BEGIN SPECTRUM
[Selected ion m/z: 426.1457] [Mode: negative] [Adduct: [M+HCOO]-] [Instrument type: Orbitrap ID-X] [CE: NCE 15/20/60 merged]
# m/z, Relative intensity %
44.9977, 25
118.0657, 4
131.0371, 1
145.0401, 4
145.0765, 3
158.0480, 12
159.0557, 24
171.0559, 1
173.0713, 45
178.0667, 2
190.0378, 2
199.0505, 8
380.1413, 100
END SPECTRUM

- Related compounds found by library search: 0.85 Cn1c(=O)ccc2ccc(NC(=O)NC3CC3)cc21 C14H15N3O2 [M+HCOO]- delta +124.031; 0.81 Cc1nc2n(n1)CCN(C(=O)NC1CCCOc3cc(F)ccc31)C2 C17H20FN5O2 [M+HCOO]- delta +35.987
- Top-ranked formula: C21H20FN3O3
- Label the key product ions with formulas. 380.1413 C21H19FN3O3-; 199.0505 C11H7N2O2-; 173.0713 C10H9N2O-; 159.0557 C9H7N2O-; 145.0401 C8H5N2O-
- Identify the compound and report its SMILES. COc1cc2c(cc1F)CCC2NC(=O)Cn1c(C)nc2ccccc2c1=O
